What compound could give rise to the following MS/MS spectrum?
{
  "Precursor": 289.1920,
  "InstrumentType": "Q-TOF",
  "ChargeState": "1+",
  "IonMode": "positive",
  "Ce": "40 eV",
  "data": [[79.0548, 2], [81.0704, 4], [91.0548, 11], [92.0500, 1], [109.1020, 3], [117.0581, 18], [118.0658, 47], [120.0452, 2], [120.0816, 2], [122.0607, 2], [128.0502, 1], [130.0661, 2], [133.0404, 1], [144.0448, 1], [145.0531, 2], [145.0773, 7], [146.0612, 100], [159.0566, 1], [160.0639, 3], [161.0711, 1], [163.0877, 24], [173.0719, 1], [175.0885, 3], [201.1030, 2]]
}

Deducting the [M+H]+ adduct from the precursor gives 289.1920 - 1.0073 = 288.1847 Da.
For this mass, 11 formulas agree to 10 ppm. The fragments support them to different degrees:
C10H24N8S +0.9 ppm, 10%
C17H24N2O2 +3.3 ppm, 97%
C12H25ClN6 +6.2 ppm, 57%
C10H21FN8O +8.6 ppm, 21%
C12H22F2N6 -9.3 ppm, 17%
Best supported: C17H24N2O2, mass error +3.3 ppm, RDBE 7.
Annotated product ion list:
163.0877 C9H11N2O+, loss of C8H14O
146.0612 C9H8NO+, loss of C8H17NO
145.0773 C9H9N2+, loss of C8H16O2
118.0658 C8H8N+, loss of C9H17NO2
117.0581 C8H7N+, loss of C9H18NO2
91.0548 C7H7+, loss of C10H18N2O2
81.0704 C6H9+, loss of C11H16N2O2
Substructures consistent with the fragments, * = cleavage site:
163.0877 *NC(=O)c1cccnc1C1CC1
146.0612 *C(=O)c1cccnc1C1CC1
118.0658 *c1cccnc1C1CC1
117.0581 *c1cccnc1C1CC1
Compound: CC(C)C(O)C1(CNC(=O)c2cccnc2C2CC2)CC1; Formula: C17H24N2O2
